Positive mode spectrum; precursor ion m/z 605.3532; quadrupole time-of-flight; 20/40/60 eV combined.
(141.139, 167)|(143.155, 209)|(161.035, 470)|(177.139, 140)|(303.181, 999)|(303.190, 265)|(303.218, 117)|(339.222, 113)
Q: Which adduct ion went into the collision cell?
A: [2M+H]+
Q: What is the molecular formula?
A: C16H22N4O2
Q: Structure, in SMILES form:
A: CCC1CN(C)CCCN1C(=O)c1cc(-c2ccoc2)n[nH]1
